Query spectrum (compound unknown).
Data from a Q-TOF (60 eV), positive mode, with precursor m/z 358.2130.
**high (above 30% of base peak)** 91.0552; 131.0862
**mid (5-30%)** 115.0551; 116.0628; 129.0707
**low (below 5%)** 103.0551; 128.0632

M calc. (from [M+H]+): 358.2130 - 1.0073 = 357.2057 Da
formula_candidates=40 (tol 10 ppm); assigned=C20H27N3O3; error=+1.3 ppm; rdbe=9
Main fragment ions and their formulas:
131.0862 C10H11+, loss of C10H17N3O3
129.0707 C10H9+, loss of C10H19N3O3
128.0632 C10H8+, loss of C10H20N3O3
116.0628 C9H8+, loss of C11H20N3O3
115.0551 C9H7+, loss of C11H21N3O3
103.0551 C8H7+, loss of C12H21N3O3
91.0552 C7H7+, loss of C13H21N3O3
For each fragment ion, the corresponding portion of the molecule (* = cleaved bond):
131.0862 *C1(c2ccccc2C)CC1
129.0707 *C1(c2ccccc2C)CC1
116.0628 *c1ccccc1C1(*)CC1
115.0551 *c1ccccc1C1(*)CC1
We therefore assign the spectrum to COCCN1C(=O)NC2CN(C(=O)C3(c4ccccc4C)CC3)CCC21, a compound of formula C20H27N3O3.
